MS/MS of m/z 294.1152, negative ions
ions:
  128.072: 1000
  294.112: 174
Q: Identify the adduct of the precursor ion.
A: [M-H]-
Q: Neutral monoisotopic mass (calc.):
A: 295.1220
Q: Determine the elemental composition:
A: C15H18FNO4
Q: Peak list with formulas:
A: 128.072 C6H10NO2-
Q: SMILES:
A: COc1ccc(CC(=O)N2CCC(C(=O)O)CC2)cc1F
Q: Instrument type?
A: Bruker timsTOF Pro 2
Q: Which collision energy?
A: 20 eV
Q: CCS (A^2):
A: 182.6
